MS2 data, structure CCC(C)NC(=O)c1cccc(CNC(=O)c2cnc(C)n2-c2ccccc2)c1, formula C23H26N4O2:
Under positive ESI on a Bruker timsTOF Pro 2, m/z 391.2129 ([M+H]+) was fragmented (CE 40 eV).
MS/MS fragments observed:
large (over 30%):
185.072; 318.124
medium (5 to 30%):
91.055; 119.050; 134.061; 159.093; 204.081; 206.096; 275.119; 335.150; 391.213
small (up to 5%):
118.065; 157.077; 247.123; 317.140; 336.142
